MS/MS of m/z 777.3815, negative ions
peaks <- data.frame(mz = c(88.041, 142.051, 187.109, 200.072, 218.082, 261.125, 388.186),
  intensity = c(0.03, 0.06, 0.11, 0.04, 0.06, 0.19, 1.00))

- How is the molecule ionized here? [2M-H]-
- Formula: C20H27N3O5
- What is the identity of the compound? 2-({[4-(1-benzyl-5-oxopyrrolidine-3-carbonyl)morpholin-2-yl]methyl}(methyl)amino)acetic acid
- Predicted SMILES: CN(CC(=O)O)CC1CN(C(=O)C2CC(=O)N(Cc3ccccc3)C2)CCO1
- Which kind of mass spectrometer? Bruker timsTOF Pro 2
- Energy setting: 60 eV
- CCS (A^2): 269.1
